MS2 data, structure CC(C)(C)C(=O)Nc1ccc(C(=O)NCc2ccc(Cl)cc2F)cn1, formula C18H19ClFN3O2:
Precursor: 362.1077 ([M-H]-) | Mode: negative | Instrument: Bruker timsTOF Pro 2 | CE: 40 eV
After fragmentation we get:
High (above 30% of base peak)	177.104 362.107 202.100
Mid (5-30%)	93.046 162.031 299.096 135.997 205.099 278.048 128.992 342.102
Low (below 5%)	140.004 94.029 315.091 176.095 125.071
Ion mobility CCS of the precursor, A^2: 198.9
